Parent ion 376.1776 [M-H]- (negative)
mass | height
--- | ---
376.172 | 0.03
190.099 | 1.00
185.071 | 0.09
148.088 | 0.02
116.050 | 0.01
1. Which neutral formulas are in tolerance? C21H23N5O2 (-0.8 ppm), C14H28FN7S2 (+4.5 ppm), C19H28N3O3P (-5.2 ppm), C18H27N5O2S (-9.7 ppm); 58 CHNOPSFCl formulas within 10 ppm
2. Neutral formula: C21H23N5O2
3. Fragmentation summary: 190.099 C10H12N3O-; 185.071 C11H9N2O-
4. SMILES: O=C(c1cccc2cc[nH]c12)N1CCOC(c2ccnc(N3CCCC3)n2)C1
5. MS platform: Bruker timsTOF Pro 2
6. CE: stepped 20/40/60 eV
7. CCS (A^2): 192.5
